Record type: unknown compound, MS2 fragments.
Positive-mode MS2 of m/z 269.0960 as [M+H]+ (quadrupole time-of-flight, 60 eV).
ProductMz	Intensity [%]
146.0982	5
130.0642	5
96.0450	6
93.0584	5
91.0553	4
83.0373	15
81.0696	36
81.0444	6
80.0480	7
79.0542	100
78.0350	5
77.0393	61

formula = C12H16N2O3S
name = 3-(5-{[1,1'-bi(cyclopropane)]-2-yl}-1,2,4-oxadiazol-3-yl)-1lambda6-thiolane-1,1-dione
smiles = O=S1(=O)CCC(c2noc(C3CC3C3CC3)n2)C1
